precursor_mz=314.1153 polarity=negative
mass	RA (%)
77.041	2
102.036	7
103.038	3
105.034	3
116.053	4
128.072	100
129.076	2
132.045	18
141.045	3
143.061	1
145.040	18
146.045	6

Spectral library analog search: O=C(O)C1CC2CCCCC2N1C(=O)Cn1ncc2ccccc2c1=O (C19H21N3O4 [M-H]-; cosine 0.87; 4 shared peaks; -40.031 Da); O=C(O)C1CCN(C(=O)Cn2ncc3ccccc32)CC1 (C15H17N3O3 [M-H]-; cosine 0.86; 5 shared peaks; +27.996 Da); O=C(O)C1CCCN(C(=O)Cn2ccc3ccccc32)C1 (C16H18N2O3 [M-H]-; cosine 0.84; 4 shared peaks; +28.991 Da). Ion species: [M-H]-. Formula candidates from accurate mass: C16H17N3O4 (+2.1 ppm), C11H23F2N3OS2 (-7.9 ppm), C11H15F2N7O2 (-9.4 ppm), C14H16F3N3O2 (+9.9 ppm); 43 CHNOPSFCl formulas within 10 ppm. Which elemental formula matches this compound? C16H17N3O4. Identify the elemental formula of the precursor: C16H16N3O4-. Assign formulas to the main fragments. 132.045 C8H6NO-, 128.072 C6H10NO2-, 105.034 C7H5O-. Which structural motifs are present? carboxylic acid; amide; benzene ring; piperidine. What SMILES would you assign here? O=C(O)C1CCCCN1C(=O)Cn1ncc2ccccc2c1=O. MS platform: Bruker timsTOF Pro 2. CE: 60 eV. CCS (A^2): 180.0.
